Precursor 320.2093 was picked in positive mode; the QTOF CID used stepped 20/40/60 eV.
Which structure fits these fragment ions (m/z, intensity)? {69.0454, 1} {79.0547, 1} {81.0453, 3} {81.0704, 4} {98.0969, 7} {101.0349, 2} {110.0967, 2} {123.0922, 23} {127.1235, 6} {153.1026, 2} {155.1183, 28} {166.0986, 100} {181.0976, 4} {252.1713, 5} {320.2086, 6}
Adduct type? [M+H]+
Elemental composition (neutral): C16H25N5O2
Q: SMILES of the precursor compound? CC(CNC(=O)N1CC(=O)NC2CCCCC21)Cn1cccn1
